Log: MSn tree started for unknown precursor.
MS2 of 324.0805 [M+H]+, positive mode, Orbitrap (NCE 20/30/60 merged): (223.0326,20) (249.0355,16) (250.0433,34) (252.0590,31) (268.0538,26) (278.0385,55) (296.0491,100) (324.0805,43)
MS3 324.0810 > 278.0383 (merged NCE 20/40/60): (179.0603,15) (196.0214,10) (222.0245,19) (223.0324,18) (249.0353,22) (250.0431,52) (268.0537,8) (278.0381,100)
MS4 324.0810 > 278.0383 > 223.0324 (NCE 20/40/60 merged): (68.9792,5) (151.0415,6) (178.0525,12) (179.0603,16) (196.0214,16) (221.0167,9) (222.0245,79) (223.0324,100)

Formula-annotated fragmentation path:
C17H14N3O2S+ -(C2H6O)-> C15H8N3OS+ -(C2HNO)-> C13H7N2S+
Question: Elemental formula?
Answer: C17H13N3O2S
Question: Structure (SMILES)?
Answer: CCOC(=O)c1sc2nccc3c2c1N=CN3c1ccccc1
